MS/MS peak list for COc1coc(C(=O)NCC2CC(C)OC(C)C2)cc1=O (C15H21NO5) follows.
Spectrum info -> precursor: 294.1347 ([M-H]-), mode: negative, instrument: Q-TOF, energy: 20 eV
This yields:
strong (>30%): 125.025
medium (5-30%): 82.006 110.001 294.134
Ion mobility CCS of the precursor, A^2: 177.7
